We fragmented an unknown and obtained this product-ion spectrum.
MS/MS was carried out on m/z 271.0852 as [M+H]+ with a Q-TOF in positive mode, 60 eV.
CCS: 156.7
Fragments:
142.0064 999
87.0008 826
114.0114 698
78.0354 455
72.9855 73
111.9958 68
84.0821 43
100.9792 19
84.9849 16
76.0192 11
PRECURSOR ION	C12H16ClN2O3+
FRAGMENTS	142.0064 C6H5ClNO+; 114.0114 C5H5ClN+; 111.9958 C5H3ClN+; 84.0821 C5H10N+; 78.0354 C5H4N+
FORMULA	C12H15ClN2O3
RDBE	6
SMILES	Cn1cc(Cl)cc1C(=O)N1CCCC(C(=O)O)C1
